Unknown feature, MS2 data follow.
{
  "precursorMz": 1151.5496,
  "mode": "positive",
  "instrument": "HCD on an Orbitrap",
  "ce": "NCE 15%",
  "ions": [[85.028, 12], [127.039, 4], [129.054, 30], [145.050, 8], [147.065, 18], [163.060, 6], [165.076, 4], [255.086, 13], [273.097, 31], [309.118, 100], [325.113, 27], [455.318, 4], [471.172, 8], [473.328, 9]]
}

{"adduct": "[M+H]+", "formula": "C54H86O26", "groups": "carboxylic acid, ester, alcohol, glycoside", "smiles": "C1=C2C3CC(C)(C)CC(O)C3(C(=O)OC3OC(COC4OC(CO)C(OC5OC(C)C(O)C(O)C5O)C(O)C4O)C(O)C(O)C3OC3OC(CO)C(O)C(O)C3O)CCC2(C)C2(C)CCC3C(C)(CC(O)C(O)C3(C)C(=O)O)C2C1"}
